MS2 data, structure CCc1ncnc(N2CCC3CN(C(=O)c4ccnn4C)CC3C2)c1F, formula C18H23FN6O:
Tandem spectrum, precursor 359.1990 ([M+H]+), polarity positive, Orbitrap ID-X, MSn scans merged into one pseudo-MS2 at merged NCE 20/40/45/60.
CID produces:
>30%: 109.039
5-30%: 54.034; 154.077; 168.093; 359.198
<5%: 40.018; 52.018; 53.002; 66.021; 71.029; 127.066
